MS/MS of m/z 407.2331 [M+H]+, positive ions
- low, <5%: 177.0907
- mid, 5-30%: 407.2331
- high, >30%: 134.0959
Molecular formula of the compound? C25H30N2O3. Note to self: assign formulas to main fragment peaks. 177.0907 C11H13O2+, 134.0959 C9H12N+. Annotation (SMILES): CC(C)COc1ccc(C(=O)N(Cc2ccc(N(C)C)cc2)Cc2ccco2)cc1. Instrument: Orbitrap ID-X. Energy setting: NCE 20%.
